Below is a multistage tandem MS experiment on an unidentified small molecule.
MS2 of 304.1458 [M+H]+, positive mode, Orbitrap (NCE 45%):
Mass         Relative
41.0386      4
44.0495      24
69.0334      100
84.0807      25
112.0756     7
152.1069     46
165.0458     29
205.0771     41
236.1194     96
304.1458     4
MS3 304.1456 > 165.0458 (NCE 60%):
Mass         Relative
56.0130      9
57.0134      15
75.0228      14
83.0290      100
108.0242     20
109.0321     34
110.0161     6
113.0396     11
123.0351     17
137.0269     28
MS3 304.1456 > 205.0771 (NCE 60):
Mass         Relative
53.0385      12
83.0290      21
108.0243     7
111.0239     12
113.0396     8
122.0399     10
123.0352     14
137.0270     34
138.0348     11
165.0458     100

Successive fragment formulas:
C16H19FN3O2+ -(C8H13NO)-> C8H6FN2O+
C16H19FN3O2+ -(C5H9NO)-> C11H10FN2O+
FORMULA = C16H18FN3O2
SMILES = CN(CC1CN(c2nc3ccc(F)cc3o2)C1)C(=O)C1CC1
